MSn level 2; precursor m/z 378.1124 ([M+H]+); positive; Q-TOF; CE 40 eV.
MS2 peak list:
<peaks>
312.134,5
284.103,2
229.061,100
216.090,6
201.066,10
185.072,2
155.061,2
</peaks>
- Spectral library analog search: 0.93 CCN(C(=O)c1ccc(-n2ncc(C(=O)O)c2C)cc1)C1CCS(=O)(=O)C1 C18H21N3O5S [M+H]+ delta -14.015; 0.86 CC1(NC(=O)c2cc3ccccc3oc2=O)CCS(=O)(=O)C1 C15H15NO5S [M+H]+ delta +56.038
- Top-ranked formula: C17H19N3O5S
- Suggested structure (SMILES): Cc1c(C(=O)O)cnn1-c1ccc(C(=O)N(C)C2CCS(=O)(=O)C2)cc1
